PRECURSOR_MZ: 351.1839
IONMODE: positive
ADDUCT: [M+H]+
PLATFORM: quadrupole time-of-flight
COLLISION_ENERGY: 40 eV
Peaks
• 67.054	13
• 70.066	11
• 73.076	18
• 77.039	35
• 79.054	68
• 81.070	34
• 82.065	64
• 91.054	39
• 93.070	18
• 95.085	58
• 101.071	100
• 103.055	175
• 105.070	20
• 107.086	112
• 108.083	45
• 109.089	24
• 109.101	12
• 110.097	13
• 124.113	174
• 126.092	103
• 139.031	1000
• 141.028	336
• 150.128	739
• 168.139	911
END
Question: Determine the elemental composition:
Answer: C19H27ClN2O2
Question: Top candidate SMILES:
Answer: C=CCC1(O)CCN(C(C)C(=O)NC(C)c2ccc(Cl)cc2)CC1
